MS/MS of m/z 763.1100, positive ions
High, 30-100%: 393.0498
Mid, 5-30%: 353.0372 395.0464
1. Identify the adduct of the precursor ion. [2M+Na]+
2. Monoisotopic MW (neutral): 370.0599
3. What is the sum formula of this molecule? C16H13F3N2O3S
4. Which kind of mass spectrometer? Bruker timsTOF Pro 2
5. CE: 40 eV
6. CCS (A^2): 251.6
